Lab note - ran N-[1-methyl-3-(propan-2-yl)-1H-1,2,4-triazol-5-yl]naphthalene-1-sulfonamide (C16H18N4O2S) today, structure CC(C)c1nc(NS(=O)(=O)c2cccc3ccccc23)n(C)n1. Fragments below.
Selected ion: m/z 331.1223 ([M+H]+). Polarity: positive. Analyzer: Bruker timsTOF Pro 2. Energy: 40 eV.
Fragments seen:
mz|Abund %|label
251.130|3|
140.106|73|
139.098|100|C6H11N4+
127.055|26|C10H7+
125.083|15|C5H9N4+
112.087|8|C5H10N3+
Ion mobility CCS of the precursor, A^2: 175.0
